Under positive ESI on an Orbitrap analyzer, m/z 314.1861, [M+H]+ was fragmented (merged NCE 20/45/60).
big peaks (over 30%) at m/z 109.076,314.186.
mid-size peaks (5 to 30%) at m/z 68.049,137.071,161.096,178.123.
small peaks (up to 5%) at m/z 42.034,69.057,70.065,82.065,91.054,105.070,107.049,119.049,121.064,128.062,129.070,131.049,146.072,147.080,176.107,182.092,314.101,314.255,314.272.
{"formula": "C18H23N3O2", "smiles": "COc1ccc(C2CCN(C(=O)Cc3c(C)n[nH]c3C)C2)cc1"}
